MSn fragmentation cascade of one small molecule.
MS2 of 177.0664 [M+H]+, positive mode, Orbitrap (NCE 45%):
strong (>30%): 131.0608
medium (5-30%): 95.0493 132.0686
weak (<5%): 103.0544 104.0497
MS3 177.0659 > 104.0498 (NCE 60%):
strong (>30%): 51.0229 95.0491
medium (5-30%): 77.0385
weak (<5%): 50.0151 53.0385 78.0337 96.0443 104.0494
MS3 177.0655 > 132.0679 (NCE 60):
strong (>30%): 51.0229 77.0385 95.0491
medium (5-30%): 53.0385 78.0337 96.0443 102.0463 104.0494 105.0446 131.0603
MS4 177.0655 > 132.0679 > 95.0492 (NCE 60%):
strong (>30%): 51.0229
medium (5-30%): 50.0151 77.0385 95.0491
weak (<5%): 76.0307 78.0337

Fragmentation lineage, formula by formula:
C9H9N2O2+ -(CHO2)-> C8H8N2+
Formula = C9H8N2O2
Smiles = O=C(O)Cc1ccc2cn[nH]c2c1
Name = 2-(1H-indazol-6-yl)acetic acid
